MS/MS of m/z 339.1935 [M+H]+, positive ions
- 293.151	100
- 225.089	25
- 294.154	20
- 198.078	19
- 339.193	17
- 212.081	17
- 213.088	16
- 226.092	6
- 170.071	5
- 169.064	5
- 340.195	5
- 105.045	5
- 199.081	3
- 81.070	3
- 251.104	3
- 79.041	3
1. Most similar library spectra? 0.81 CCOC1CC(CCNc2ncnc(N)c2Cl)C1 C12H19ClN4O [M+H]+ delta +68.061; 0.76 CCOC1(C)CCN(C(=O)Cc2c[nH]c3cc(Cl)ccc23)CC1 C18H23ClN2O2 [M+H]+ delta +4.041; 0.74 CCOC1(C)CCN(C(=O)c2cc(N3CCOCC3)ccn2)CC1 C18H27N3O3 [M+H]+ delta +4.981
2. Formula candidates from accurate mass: C20H25F3O (+1.4 ppm), C18H22N6O (+2.1 ppm), C10H26N8O3S (+4.0 ppm); 35 CHNOPSFCl formulas within 10 ppm
3. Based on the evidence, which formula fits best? C18H22N6O
4. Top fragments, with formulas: 293.151 C16H17N6+, 225.089 C11H9N6+, 213.088 C10H9N6+, 198.078 C10H8N5+, 81.070 C6H9+
5. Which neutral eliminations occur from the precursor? C2H6O (ethanol) to 293.151
6. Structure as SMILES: CCOC1(CNc2ccc3nnc(-c4ccncc4)n3n2)CCCC1
7. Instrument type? Bruker timsTOF Pro 2
8. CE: 40 eV
9. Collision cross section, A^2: 190.3
